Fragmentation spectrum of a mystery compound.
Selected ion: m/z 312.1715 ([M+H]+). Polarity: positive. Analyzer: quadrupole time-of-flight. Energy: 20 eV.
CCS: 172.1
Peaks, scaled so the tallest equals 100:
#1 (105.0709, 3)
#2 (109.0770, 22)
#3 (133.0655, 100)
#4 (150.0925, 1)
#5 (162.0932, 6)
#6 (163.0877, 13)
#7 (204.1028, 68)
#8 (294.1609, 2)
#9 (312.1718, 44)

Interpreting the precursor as [M+H]+ gives M = 312.1715 - 1.0073, i.e. 311.1642 Da.
Taking C18H21N3O2 from the 25 candidates at 10 ppm (+2.7 ppm error, RDBE 10).
Here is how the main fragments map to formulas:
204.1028 C12H14NO2+, loss of C6H8N2
163.0877 C9H11N2O+, loss of C9H11NO
162.0932 C10H12NO+, loss of C8H10N2O
133.0655 C9H9O+, loss of C9H13N3O
109.0770 C6H9N2+, loss of C12H13NO2
105.0709 C8H9+, loss of C10H13N3O2
Explained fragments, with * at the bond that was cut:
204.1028 *C(=O)CCNC(=O)c1cc(C)cc(C)c1
163.0877 *CCC(=O)NCc1cccnc1
162.0932 *CNC(=O)c1cc(C)cc(C)c1
133.0655 *C(=O)c1cc(C)cc(C)c1
The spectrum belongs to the C18H21N3O2 compound Cc1cc(C)cc(C(=O)NCCC(=O)NCc2cccnc2)c1.
